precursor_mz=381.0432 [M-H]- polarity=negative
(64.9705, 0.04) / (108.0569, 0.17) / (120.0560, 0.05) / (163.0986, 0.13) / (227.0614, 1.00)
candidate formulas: C15H21Cl2O5P (+0.3 ppm), C15H15ClN4O4S (+0.6 ppm), C21H7FN4O3 (+0.7 ppm), C17H19Cl2F3S (-8.3 ppm); 204 CHNOPSFCl formulas within 10 ppm
formula: C15H15ClN4O4S
rdbe: 10
name: 3-chloro-5-{[4-(pyrazin-2-yl)piperazin-1-yl]sulfonyl}benzoic acid
smiles: O=C(O)c1cc(Cl)cc(S(=O)(=O)N2CCN(c3cnccn3)CC2)c1
instrument: Bruker timsTOF Pro 2
collision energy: 40 eV
ccs: 189.9
